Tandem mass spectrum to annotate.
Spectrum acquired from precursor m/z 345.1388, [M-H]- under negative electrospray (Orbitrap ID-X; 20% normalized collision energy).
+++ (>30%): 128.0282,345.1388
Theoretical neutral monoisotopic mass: 346.1463. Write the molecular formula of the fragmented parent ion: C17H21N4O2S-. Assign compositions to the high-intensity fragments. 128.0282 C4H6N3S-. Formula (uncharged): C17H22N4O2S. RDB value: 9. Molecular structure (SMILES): CCc1nc2sc(C(c3ccco3)N3CCCC(C)C3)c(O)n2n1.
